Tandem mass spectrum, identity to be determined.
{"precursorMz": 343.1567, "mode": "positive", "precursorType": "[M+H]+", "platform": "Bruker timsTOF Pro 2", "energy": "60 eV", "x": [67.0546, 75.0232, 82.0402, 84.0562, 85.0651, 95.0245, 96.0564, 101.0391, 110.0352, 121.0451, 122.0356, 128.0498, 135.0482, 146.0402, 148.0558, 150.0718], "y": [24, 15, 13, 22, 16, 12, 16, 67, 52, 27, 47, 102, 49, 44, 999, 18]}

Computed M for [M+H]+: 343.1567 - 1.0073 = 342.1494
formula_candidates=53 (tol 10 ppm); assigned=C18H19FN4O2; error=+0.6 ppm; rdbe=11
Explaining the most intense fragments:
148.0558 C9H7FN+, loss of C9H13N3O2
146.0402 C9H5FN+, loss of C9H15N3O2
135.0482 C8H6FN+, loss of C10H14N3O2
128.0498 C9H6N+, loss of C9H14FN3O2
110.0352 C4H4N3O+, loss of C14H16FNO
101.0391 C8H5+, loss of C10H15FN4O2
Possible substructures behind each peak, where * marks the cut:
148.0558 *Cc1c[nH]c2cc(F)ccc12
146.0402 *Cc1c[nH]c2cc(F)ccc12
135.0482 *c1c[nH]c2cc(F)ccc12
128.0498 *Cc1c[nH]c2cc(*)ccc12
We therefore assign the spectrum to O=C(Cc1c[nH]c2cc(F)ccc12)Nc1cnn(CC2CCCO2)c1, a compound of formula C18H19FN4O2.
